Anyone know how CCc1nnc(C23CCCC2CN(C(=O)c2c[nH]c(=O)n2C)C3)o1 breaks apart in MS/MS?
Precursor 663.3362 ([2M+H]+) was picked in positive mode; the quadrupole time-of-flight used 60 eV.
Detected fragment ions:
strong (>30%): 208.145 [C11H18N3O+] 234.124 [C12H16N3O2+]
medium (5-30%): 125.035 [C5H5N2O2+] 178.098 [C9H12N3O+] 191.118 [C11H15N2O+] 206.130 [C11H16N3O+] 332.173 [C16H22N5O3+]
weak (<5%): 114.066 [C4H8N3O+] 163.087 [C9H11N2O+] 165.103 [C9H13N2O+] 205.099 [C11H13N2O2+]
Collision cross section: 251.1
